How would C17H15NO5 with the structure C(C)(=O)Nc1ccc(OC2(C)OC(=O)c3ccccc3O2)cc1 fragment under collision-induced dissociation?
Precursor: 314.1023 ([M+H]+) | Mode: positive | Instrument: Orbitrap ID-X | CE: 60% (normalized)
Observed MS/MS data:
strong (>30%): 110.060 121.028
medium (5-30%): 65.038 111.044 152.071
weak (<5%): 43.018 93.033
